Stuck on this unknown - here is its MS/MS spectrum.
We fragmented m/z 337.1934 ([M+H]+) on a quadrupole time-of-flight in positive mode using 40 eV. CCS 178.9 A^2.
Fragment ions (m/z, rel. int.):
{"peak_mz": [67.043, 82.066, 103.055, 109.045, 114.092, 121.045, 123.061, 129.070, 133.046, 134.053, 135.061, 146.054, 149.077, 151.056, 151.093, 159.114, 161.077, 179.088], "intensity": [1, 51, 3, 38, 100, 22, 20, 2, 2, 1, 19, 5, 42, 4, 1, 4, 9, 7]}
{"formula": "C18H25FN2O3", "smiles": "COC1CC(C(=O)NC2(c3ccc(F)cc3)CCOCC2)N(C)C1", "name": "(2S,4S)-N-[4-(4-fluorophenyl)oxan-4-yl]-4-methoxy-1-methylpyrrolidine-2-carboxamide"}
